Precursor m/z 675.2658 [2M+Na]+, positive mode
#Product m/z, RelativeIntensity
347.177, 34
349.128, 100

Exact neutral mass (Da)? 326.1379. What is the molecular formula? C17H18N4O3. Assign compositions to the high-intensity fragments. 349.128 C17H18N4NaO3+. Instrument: Bruker timsTOF Pro 2. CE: 20 eV. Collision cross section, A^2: 246.3.
